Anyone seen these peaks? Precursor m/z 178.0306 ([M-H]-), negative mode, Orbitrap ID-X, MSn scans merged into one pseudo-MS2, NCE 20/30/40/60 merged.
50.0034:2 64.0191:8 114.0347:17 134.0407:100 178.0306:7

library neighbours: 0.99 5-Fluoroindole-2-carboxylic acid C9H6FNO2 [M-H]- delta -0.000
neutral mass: 179.0383
formula: C9H6FNO2
fragments: 134.0407 C8H5FN-; 114.0347 C8H4N-
neutral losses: CO2 (carbon dioxide) to 134.0407
smiles: O=C(O)c1c[nH]c2ccc(F)cc12
